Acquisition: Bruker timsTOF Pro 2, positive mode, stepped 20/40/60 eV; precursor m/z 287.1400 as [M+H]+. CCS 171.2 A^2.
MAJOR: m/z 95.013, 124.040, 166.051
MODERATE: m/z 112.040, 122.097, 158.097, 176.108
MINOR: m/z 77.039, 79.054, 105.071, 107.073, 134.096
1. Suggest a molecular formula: C16H18N2O3
2. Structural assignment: N(CCC(=O)Nc1ccc(C)c(C)c1)C(=O)c1ccco1
